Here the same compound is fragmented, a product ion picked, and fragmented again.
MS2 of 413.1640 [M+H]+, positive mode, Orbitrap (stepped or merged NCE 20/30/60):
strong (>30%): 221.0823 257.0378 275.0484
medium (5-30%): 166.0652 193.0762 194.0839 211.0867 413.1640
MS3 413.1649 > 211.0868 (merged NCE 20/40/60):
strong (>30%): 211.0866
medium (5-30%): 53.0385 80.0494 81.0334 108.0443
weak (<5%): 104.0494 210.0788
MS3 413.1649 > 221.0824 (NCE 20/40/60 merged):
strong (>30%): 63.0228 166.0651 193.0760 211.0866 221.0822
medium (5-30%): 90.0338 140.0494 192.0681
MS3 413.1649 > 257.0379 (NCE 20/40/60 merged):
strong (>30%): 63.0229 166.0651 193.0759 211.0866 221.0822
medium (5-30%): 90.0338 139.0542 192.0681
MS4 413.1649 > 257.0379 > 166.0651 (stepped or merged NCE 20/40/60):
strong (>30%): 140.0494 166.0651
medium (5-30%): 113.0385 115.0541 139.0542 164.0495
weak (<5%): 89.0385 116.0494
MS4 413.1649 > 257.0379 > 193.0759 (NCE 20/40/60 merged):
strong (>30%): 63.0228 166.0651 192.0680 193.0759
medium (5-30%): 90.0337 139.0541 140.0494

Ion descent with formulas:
C21H25N4O3S+ -(C8H16N2O)-> C13H9N2O2S+ -(O2S)-> C13H9N2+
Formula	C21H24N4O3S
Class	Phenylbenzimidazoles
Smiles	CN(CC(=O)NC1CCCC1)S(=O)(=O)c1ccc2nc(-c3ccccc3)[nH]c2c1
Name	N-CYCLOPENTYL-2-(N-METHYL2-PHENYL-1H-1,3-BENZODIAZOLE-5-SULFONAMIDO)ACETAMIDE
